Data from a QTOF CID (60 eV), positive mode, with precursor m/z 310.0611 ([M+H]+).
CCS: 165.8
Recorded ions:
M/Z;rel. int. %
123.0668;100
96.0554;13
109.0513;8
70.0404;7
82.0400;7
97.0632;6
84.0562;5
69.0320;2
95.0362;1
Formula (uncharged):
C11H11N5O4S
Give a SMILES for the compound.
O=[N+]([O-])c1ccc(S(=O)(=O)N2CCCn3ncnc32)cc1
What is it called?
4-(4-nitrobenzenesulfonyl)-4H,5H,6H,7H-[1,2,4]triazolo[1,5-a]pyrimidine
